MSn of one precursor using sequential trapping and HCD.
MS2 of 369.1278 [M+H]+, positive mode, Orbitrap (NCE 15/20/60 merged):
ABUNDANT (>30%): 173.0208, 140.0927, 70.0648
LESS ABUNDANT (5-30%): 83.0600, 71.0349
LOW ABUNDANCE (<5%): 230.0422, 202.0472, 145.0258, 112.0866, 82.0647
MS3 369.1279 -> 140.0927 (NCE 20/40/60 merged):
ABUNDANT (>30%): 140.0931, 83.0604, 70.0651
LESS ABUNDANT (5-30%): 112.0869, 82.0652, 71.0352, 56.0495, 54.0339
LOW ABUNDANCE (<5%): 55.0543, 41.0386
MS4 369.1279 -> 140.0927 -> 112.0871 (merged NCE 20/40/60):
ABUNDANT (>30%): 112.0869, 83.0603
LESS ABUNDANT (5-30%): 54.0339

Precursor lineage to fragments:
C15H16F3N6O2+ -(C10H6F3NO2)-> C5H10N5+ -(N2)-> C5H10N3+
Give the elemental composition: C15H15F3N6O2
Canonical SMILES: O=C(NCC(=O)N1CCCC1c1nn[nH]n1)c1ccc(C(F)(F)F)cc1
